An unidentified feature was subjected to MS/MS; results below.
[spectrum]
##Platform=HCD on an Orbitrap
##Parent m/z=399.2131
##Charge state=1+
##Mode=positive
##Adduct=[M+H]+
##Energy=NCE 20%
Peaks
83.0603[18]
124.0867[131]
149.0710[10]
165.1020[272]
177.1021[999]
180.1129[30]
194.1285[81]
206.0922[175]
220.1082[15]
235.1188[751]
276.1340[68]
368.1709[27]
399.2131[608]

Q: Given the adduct [M+H]+, what is the neutral mass? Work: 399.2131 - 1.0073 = 398.2058 Da.
Within 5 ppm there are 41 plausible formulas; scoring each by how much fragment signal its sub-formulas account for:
C15H27ClN10O +0.1 ppm, 100%
C14H27N10O2P +0.5 ppm, 100%
C19H30N2O7 +1.3 ppm, 84%
C20H26N6O3 -2.0 ppm, 100%
Tie-break: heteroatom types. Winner C20H26N6O3 (-2.0 ppm, RDBE 11); runner-up C15H27ClN10O needs more element kinds.
Formulas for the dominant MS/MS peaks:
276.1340 C14H18N3O3+, loss of C6H9N3
235.1188 C11H15N4O2+, loss of C9H12N2O
206.0922 C10H12N3O2+, loss of C10H15N3O
194.1285 C10H16N3O+, loss of C10H11N3O2
177.1021 C10H13N2O+, loss of C10H14N4O2
165.1020 C9H13N2O+, loss of C11H14N4O2
124.0867 C6H10N3+, loss of C14H17N3O3
Portions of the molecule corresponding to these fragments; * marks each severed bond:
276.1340 *C(=O)CC(*)C(=O)NCc1cccnc1N1CCOCC1
235.1188 *CNC(=O)C1CC(=O)N(C)C1c1nccn1C
206.0922 *C(=O)C1CC(=O)N(C)C1c1nccn1C
194.1285 *NCc1cccnc1N1CCOCC1
In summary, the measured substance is CN1C(=O)CC(C(=O)NCc2cccnc2N2CCOCC2)C1c1nccn1C, of composition C20H26N6O3.
